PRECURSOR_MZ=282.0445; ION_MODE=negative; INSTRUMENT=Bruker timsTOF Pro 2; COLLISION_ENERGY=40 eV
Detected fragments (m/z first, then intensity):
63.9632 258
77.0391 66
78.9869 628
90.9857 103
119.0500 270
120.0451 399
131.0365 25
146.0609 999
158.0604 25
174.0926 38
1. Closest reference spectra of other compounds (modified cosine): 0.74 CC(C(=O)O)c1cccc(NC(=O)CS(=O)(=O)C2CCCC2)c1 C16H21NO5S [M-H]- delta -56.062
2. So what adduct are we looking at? [M-H]-
3. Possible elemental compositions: C10H7F2N5O3 (+0.3 ppm), C12H13NO5S (+1.2 ppm), C10H15F2NO2S2 (+1.9 ppm), C8H6F5N5O (+8.9 ppm), C10H12F3NO3S (+9.8 ppm); 39 CHNOPSFCl formulas within 10 ppm
4. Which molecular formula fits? C12H13NO5S
5. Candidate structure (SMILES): c1ccc(C(=O)O)cc1C(=O)NC1CCS(=O)(=O)C1
